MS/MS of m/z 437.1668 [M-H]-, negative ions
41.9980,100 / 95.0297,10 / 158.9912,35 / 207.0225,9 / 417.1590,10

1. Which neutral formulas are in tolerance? C21H31N2O4PS (-0.3 ppm), C18H30O12 (+0.8 ppm), C20H27FN4O4S (+0.8 ppm), C30H27ClO (-2.2 ppm), C12H23F5N8O4 (-4.9 ppm); 106 CHNOPSFCl formulas within 5 ppm
2. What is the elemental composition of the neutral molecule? C20H27FN4O4S
3. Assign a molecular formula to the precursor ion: C20H26FN4O4S-
4. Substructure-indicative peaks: 41.9980 = cyanate
5. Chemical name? 3-[2-(4-FLUOROBENZENESULFONYL)ETHYL]-N-[3-(3-METHYLPIPERIDIN-1-YL)PROPYL]-1,2,4-OXADIAZOLE-5-CARBOXAMIDE
6. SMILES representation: C1CCC(C)CN1CCCNC(=O)c1nc(CCS(=O)(=O)c2ccc(F)cc2)no1
7. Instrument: Orbitrap ID-X
8. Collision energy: merged NCE 15/20/60
